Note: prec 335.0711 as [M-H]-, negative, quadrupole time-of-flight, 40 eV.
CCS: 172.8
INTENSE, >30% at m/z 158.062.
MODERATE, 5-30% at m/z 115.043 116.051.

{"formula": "C15H16N2O5S", "smiles": "C=CCN(CC(=O)O)S(=O)(=O)c1nc(C)oc1-c1ccccc1"}
